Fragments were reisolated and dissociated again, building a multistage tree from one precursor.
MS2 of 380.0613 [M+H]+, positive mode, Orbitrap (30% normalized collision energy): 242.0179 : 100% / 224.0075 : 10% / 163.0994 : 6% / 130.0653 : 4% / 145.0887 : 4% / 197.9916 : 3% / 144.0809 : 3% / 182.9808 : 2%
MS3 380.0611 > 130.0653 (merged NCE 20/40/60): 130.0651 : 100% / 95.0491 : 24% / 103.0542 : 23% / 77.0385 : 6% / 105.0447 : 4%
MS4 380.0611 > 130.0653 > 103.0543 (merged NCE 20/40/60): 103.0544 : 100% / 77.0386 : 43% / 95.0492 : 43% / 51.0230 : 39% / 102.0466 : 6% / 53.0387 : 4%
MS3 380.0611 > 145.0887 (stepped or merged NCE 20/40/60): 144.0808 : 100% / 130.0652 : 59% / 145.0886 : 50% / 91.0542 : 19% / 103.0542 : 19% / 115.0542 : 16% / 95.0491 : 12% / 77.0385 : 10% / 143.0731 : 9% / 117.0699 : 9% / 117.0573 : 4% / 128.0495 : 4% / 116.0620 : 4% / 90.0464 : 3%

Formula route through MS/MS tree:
C16H19BrN3O3+ -(C7H11BrN2O3)-> C9H8N+ -(CHN)-> C8H7+
C16H19BrN3O3+ -(C6H8BrN2O3)-> C10H11N+
- Based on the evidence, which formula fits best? C16H18BrN3O3
- What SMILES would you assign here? N(Cc1cc(C)no1)C(=O)N1CCOC(c2ccccc2Br)C1
